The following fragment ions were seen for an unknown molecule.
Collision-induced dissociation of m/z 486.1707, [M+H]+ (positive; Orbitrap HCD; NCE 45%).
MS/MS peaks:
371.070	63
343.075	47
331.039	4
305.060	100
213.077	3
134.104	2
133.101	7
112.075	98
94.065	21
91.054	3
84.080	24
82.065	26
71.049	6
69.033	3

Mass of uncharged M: 485.1630
Note: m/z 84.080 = C5H10N+
From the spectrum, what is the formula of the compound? C24H25ClFN5O3
Superclass/class: Benzodiazines
Can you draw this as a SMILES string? CN(C)CC=CC(=O)Nc1cc2c(Nc3ccc(F)c(Cl)c3)ncnc2cc1OC1CCOC1
What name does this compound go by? Afatinib
